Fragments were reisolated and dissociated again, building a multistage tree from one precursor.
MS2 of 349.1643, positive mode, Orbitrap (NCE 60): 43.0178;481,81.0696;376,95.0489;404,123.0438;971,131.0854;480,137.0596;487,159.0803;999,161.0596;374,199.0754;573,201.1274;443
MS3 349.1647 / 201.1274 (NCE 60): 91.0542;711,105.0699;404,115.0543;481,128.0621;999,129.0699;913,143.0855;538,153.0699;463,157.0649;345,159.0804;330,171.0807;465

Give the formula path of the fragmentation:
C19H25O6+, minus C5H8O5 gives C14H17O+
So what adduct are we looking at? [M+H]+. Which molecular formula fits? C19H24O6. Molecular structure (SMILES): CC(=O)OC1CCC(C)C2(C)C(OC(C)=O)c3c(C)coc3C(=O)C12.
